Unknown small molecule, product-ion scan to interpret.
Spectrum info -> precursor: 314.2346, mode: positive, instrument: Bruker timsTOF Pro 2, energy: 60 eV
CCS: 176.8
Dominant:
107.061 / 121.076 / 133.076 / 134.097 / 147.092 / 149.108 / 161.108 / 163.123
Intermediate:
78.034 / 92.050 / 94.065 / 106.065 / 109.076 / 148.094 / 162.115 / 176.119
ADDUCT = [M+H]+
FORMULA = C18H27N5
SMILES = CCC(NCc1ccc(N2CCCC2)nc1)c1cnn(CC)c1
